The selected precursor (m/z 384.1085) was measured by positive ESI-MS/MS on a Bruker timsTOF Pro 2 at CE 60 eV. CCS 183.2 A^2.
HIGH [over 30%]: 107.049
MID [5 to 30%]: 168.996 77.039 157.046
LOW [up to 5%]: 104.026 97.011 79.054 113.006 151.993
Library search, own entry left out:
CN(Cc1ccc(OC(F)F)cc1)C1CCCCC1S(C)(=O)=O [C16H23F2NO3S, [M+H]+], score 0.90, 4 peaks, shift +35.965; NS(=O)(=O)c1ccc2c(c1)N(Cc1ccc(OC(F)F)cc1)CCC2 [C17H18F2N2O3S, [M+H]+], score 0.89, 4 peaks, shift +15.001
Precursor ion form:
[M+H]+
What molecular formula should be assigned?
C18H19F2NO4S
Suggested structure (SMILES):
CCS(=O)(=O)c1ccccc1C(=O)N(C)Cc1ccc(OC(F)F)cc1
